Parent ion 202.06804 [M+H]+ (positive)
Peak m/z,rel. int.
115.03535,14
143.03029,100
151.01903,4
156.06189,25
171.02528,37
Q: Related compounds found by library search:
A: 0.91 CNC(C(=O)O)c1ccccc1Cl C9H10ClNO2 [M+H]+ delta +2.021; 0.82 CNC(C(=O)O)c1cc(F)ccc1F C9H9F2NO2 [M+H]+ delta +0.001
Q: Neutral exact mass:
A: 201.0601
Q: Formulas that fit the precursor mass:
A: C12H11NS (-2.3 ppm), C6H10F3NO3 (-2.6 ppm), C9H9F2NO2 (+3.1 ppm)
Q: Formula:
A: C9H9F2NO2
Q: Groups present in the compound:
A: carboxylic acid; secondary amine; benzene ring; aryl fluoride
Q: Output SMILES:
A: CNC(C(=O)O)c1ccc(F)cc1F
Q: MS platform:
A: Orbitrap ID-X
Q: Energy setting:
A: 30% (normalized)
